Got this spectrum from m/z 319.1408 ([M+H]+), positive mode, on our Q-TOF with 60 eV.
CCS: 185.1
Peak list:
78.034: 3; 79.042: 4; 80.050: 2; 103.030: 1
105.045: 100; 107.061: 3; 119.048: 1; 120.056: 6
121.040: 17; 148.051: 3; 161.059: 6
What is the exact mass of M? 318.1328. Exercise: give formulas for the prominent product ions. 120.056 C6H6N3+; 79.042 C5H5N+; 78.034 C5H4N+. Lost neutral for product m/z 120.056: C9H13NO4. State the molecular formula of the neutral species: C15H18N4O4. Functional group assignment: carboxylic acid; amide; pyridine. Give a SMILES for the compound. CC(C)(C)C(C(=O)O)C(=O)NCc1nc(-c2ccncc2)no1.
